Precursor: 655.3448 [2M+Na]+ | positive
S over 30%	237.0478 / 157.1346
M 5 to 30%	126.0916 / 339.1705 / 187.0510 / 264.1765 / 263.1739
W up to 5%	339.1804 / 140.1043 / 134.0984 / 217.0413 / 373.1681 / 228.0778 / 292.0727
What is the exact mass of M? 316.1787
Best-fit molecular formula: C18H24N2O3
Propose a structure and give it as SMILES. CC(C)(C)C(=O)NCc1ccc(C(=O)N2C3COCC2C3)cc1
Which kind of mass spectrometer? Bruker timsTOF Pro 2
CE: 60 eV
CCS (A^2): 252.9
